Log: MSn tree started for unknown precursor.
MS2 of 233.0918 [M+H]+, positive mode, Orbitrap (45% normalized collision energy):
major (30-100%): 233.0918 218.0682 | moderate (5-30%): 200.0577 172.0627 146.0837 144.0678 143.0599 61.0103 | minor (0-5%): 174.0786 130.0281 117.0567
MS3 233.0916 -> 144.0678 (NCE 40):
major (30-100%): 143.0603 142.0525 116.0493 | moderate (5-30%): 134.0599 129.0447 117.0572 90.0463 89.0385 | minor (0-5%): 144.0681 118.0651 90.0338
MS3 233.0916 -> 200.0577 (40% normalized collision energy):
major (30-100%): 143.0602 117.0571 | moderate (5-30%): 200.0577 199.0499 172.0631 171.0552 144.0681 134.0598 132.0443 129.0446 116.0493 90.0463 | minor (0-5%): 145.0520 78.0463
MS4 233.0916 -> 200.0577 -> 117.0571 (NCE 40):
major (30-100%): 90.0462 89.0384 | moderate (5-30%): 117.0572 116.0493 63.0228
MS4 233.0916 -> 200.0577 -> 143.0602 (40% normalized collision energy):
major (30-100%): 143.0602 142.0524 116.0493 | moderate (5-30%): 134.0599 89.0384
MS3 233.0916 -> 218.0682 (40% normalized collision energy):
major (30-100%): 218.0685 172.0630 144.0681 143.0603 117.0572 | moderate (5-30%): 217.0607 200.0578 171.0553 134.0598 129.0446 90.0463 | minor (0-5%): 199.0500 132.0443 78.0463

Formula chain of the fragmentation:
C12H13N2O3+ -(C3H5O3)-> C9H8N2+
C12H13N2O3+ -(CH5O)-> C11H8N2O2+ -(C3HNO2)-> C8H7N+
C12H13N2O3+ -(CH5O)-> C11H8N2O2+ -(C2HO2)-> C9H7N2+
C12H13N2O3+ -(CH3)-> C11H10N2O3+
Which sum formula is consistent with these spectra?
C12H12N2O3
Best-matching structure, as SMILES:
c1cc2c(cc1C(=O)O)NC(=O)C1CCCN21
